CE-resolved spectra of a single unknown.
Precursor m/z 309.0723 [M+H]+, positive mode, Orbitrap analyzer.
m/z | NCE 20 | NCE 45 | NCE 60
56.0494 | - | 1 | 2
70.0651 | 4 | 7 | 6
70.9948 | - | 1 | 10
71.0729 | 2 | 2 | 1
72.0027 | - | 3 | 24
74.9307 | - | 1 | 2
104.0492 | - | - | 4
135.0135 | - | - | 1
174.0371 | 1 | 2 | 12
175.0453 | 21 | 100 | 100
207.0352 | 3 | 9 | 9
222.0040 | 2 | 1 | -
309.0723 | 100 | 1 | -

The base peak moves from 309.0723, C14H17N2O2S2+, at the lowest energy to 175.0453, C10H9NS+, at the highest.
Q: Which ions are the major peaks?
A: 175.0453 C10H9NS+, 174.0371 C10H8NS+
Q: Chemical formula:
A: C14H16N2O2S2
Q: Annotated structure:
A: Cc1csc(-c2ccc(S(=O)(=O)NC3(C)CC3)cc2)n1
